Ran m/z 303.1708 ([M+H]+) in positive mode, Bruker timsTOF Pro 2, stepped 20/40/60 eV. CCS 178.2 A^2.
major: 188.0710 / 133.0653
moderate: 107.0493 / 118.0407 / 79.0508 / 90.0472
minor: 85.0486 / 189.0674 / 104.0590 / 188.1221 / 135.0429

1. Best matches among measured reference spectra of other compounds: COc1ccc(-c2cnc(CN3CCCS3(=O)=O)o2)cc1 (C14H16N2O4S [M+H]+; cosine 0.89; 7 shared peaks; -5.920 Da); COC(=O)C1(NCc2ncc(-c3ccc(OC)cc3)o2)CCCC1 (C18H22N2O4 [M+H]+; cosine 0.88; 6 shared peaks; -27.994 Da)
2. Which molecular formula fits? C17H22N2O3
3. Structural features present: methoxy, tertiary amine, benzene ring, morpholine
4. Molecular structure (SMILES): COc1ccc(-c2cnc(CN3CCOCC3(C)C)o2)cc1
5. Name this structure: 4-{[5-(4-methoxyphenyl)-1,3-oxazol-2-yl]methyl}-3,3-dimethylmorpholine
